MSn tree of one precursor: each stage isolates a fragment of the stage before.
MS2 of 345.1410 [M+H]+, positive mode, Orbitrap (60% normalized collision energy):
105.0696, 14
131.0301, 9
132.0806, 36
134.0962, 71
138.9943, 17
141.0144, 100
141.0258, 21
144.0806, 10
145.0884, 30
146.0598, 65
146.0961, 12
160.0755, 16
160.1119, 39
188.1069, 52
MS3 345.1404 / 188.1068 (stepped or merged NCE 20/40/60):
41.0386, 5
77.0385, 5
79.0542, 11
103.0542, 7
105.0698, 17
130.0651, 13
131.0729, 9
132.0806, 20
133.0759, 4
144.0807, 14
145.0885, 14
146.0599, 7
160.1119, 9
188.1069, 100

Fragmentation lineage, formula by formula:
C19H19F2N2O2+, minus C7H5F2NO gives C12H14NO+
1. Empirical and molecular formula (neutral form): C19H18F2N2O2
2. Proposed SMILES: Cc1ccc(N2CCC(NC(=O)c3cc(F)cc(F)c3)C2=O)cc1C
3. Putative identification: N-[1-(3,4-dimethylphenyl)-2-oxopyrrolidin-3-yl]-3,5-difluorobenzamide
